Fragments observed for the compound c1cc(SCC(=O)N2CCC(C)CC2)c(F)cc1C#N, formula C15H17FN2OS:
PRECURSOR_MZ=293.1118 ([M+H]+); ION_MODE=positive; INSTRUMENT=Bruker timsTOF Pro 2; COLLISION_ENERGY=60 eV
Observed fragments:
166.0132 37
134.0412 22
126.0917 113
122.0404 60
100.1123 310
98.0965 162
98.0594 26
84.0808 999
82.0644 39
81.0700 22
71.0734 34
70.0653 65
68.0494 36
67.0547 29
Ion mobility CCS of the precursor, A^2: 168.2
